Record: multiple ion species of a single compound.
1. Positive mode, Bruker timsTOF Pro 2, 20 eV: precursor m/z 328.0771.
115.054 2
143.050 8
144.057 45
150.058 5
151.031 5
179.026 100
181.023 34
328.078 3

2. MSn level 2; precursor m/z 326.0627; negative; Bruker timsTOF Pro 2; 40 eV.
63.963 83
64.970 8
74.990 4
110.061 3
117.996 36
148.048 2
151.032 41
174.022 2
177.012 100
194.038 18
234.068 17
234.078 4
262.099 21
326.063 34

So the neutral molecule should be 327.0698 from 328.0771 as [M+H]+; 327.0700 from 326.0627 as [M-H]-.
So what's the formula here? C15H18ClNO3S
Q: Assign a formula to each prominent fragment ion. from the [M+H]+ precursor, 179.026 C10H8ClO+, 151.031 C9H8Cl+, 150.058 C5H12NO2S+, 143.050 C10H7O+
Candidate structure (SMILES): O=C(NC1CCS(=O)(=O)CC1)C1CC1c1ccc(Cl)cc1
